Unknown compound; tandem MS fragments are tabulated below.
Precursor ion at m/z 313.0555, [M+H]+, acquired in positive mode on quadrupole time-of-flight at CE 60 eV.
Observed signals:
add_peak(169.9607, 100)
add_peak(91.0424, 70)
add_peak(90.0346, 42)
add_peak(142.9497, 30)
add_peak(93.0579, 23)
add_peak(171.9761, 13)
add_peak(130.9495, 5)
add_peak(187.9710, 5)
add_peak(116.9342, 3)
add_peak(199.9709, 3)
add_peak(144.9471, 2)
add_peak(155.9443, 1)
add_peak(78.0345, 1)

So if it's [M+H]+, the molecule itself is 313.0555 - 1.0073 = 312.0482 Da.
Allowing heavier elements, C13H17BrN2O2 fits at +2.8 ppm (RDBE 6).
Consistent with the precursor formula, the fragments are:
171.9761 C6H7BrN+, loss of C7H11NO2
169.9607 C6H5BrN+, loss of C7H13NO2
93.0579 C6H7N+, loss of C7H11BrNO2
91.0424 C6H5N+, loss of C7H13BrNO2
90.0346 C6H4N+, loss of C7H14BrNO2
Pieces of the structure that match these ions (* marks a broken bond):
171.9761 *Cc1cc(Br)cnc1*
169.9607 *Cc1cc(Br)cnc1*
Output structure COc1ncc(Br)cc1CN1CC2C(CO)C2C1, formula C13H17BrN2O2.
